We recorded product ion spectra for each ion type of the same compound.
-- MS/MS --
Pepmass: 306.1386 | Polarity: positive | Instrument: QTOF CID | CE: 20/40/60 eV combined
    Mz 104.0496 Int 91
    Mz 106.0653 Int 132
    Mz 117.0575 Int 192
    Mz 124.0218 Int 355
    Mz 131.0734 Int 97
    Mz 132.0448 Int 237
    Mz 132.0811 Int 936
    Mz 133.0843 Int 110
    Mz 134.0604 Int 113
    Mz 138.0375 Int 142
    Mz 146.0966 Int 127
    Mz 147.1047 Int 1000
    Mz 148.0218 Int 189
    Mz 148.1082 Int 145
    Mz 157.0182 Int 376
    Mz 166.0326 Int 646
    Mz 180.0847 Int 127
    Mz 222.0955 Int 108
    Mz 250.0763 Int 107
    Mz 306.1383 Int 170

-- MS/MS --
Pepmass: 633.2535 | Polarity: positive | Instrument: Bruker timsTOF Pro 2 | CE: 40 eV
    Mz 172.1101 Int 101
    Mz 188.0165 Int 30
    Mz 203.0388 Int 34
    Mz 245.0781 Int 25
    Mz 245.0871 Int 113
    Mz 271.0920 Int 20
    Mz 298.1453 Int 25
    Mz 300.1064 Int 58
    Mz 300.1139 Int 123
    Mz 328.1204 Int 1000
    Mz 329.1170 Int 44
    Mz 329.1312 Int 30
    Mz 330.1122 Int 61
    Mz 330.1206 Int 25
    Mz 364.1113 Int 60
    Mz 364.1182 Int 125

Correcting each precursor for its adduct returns 305.1313 from 306.1386 as [M+H]+, 305.1321 from 633.2535 as [2M+Na]+.
Question: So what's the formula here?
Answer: C14H19N5OS
Question: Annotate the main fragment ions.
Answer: from the [M+H]+ precursor, 166.0326 C8H8NOS+, 157.0182 C4H5N4OS+, 147.1047 C10H13N+, 132.0811 C9H10N+, 132.0448 C8H6NO+
Question: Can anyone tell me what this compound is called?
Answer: N-[2-(butan-2-yl)phenyl]-2-[(1-methyl-1H-1,2,3,4-tetrazol-5-yl)sulfanyl]acetamide
Question: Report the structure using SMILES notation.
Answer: c1(NC(=O)CSc2nnnn2C)ccccc1C(C)CC
